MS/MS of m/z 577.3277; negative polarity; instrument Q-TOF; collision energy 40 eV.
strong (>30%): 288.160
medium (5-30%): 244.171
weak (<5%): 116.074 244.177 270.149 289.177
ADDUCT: [2M-H]-
FORMULA: C17H23NO3
PRECURSOR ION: C34H45N2O6-
FRAGMENTS: 288.160 C17H22NO3-, 244.171 C16H22NO-, 116.074 C5H10NO2-
SMILES: CC(CCC(=O)O)NC(=O)CC1CC(c2ccccc2)C1
NAME: 4-[2-(3-phenylcyclobutyl)acetamido]pentanoic acid
